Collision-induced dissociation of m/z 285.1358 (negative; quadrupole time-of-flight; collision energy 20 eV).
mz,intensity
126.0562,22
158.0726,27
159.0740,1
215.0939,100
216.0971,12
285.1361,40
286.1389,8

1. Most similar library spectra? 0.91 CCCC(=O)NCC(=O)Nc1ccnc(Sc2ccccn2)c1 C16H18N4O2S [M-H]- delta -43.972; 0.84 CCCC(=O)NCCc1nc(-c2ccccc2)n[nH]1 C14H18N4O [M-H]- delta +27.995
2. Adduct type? [M-H]-
3. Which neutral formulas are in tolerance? C15H18N4O2 (+0.4 ppm), C8H18N10S (-2.0 ppm), C10H21F3N4S (-2.9 ppm), C10H24FN2O4P (-9.4 ppm); 25 CHNOPSFCl formulas within 10 ppm
4. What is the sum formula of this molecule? C15H18N4O2
5. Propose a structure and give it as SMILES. CCCC(=O)NCC(=O)Nc1ccn(-c2ccccc2)n1
